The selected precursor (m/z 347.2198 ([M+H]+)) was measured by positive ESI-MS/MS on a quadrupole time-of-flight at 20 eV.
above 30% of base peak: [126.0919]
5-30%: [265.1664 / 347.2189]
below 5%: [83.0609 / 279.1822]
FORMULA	C17H26N6O2
SMILES	C(Cn1cccn1)C(=O)NCC1OCCN(CC)C1c1nccn1C
